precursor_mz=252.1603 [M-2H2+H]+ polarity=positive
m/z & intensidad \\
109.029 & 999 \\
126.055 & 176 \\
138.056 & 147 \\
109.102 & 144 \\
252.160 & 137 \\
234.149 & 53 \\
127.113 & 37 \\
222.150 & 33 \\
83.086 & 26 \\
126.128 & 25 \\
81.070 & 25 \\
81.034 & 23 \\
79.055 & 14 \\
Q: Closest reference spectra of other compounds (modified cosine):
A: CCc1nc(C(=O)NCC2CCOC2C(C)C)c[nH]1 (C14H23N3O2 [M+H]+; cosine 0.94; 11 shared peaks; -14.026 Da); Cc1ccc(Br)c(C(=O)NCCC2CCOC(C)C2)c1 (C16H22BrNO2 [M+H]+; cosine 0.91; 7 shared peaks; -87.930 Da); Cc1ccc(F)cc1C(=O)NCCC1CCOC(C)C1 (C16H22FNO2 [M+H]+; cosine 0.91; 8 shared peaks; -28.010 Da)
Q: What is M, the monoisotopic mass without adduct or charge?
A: 255.1834
Q: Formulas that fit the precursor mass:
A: C14H25NO3 (+3.4 ppm), C12H22FN5 (-6.3 ppm), C7H22FN7O2 (+9.5 ppm)
Q: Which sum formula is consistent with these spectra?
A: C14H25NO3
Q: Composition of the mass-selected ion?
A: C14H22NO3+
Q: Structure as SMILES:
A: CCC1(CC)C(NC(=O)C2(O)CCC2)CC1OC
Q: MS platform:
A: Bruker timsTOF Pro 2
Q: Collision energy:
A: 20/40/60 eV combined
